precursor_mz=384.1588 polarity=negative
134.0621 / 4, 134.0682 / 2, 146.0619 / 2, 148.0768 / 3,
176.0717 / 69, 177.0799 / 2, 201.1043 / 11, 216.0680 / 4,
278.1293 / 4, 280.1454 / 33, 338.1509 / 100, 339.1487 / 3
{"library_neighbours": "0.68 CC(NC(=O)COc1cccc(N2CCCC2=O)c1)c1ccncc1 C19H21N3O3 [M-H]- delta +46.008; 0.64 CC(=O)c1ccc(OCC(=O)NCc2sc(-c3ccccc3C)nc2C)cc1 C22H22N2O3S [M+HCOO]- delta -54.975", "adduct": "[M+HCOO]-", "formula": "C19H21N3O3", "precursor_ion": "C20H22N3O5-", "groups": "amide, lactam, benzene ring, pyridine", "smiles": "c1ccc(OCC(=O)NC(C)c2cccnc2)cc1N1CCCC1=O", "name": "2-[3-(2-oxopyrrolidin-1-yl)phenoxy]-N-[1-(pyridin-3-yl)ethyl]acetamide", "instrument": "Bruker timsTOF Pro 2", "collision_energy": "20/40/60 eV combined", "ccs": "188.4"}
